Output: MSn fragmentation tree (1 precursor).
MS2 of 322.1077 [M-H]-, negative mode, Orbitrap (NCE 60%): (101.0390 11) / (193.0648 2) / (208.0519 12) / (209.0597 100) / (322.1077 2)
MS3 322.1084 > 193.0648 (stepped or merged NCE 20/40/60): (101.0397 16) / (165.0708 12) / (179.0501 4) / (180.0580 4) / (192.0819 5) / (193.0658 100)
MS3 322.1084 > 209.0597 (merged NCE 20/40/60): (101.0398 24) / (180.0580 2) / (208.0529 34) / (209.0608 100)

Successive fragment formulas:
C19H16NO4- -(C5H7NO3)-> C14H9O-
C19H16NO4- -(C5H7NO2)-> C14H9O2-
{"formula": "C19H17NO4", "smiles": "O=C(c1c(-c2ccccc2)oc2ccc(O)cc12)N1CCOCC1"}
